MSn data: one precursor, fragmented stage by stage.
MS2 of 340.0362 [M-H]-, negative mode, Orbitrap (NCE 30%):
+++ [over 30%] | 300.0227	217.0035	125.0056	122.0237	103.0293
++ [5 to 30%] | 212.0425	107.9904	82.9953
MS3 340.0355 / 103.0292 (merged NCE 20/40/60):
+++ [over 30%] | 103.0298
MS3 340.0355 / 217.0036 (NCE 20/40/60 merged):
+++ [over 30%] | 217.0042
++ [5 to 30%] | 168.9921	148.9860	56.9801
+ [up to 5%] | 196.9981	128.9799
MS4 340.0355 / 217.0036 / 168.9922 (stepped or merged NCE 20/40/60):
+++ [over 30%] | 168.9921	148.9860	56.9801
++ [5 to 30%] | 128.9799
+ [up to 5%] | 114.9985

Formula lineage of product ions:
C14H9F3N3O2S-, minus C8H6F3NO2S gives C6H3N2-
C14H9F3N3O2S-, minus C6H5NO2 gives C8H4F3N2S-, minus FHN2 gives C8H3F2S-
Identify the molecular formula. C14H10F3N3O2S. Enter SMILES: O=C(NN=C(CC(=O)c1cccs1)C(F)(F)F)c1cccnc1.
